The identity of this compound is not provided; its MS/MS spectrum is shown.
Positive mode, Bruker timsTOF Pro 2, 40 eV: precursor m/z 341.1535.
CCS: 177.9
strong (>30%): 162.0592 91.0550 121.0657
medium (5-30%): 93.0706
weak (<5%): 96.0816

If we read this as [M+H]+, the neutral should be 341.1535 - 1.0073 = 340.1462 Da.
Mass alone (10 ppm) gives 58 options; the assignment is C16H24N2O4S, error +1.6 ppm, RDBE 6.
Explained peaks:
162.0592 C6H12NO2S+, loss of C10H13NO2
121.0657 C8H9O+, loss of C8H16N2O3S
93.0706 C7H9+, loss of C9H16N2O4S
91.0550 C7H7+, loss of C9H18N2O4S; benzyl/tropylium
Matched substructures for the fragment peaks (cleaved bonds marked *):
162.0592 *CN(C)C1CCS(=O)(=O)C1
121.0657 *Cc1ccccc1OC
93.0706 *Cc1ccccc1*
91.0550 *Cc1ccccc1*
Which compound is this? 2-[(1,1-dioxo-1lambda6-thiolan-3-yl)(methyl)amino]-N-[(2-methoxyphenyl)methyl]-N-methylacetamide, C16H24N2O4S, SMILES COc1ccccc1CN(C)C(=O)CN(C)C1CCS(=O)(=O)C1.
